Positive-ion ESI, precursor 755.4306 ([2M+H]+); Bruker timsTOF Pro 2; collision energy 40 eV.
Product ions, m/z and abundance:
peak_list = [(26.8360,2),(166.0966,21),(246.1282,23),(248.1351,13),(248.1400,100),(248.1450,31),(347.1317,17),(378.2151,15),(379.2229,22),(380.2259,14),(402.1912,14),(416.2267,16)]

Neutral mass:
377.2103
Determine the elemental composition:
C23H27N3O2
Fragment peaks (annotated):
248.1400 C13H18N3O2+
Elucidated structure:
CN(CC(=O)Nc1ccc(N2CCCC2=O)cc1)C1CCCc2ccccc21
